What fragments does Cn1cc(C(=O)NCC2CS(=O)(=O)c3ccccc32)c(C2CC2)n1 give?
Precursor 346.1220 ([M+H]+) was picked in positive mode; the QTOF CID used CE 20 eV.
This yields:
149.072=1000
346.122=754
123.093=101
121.077=79
224.039=30
181.032=21
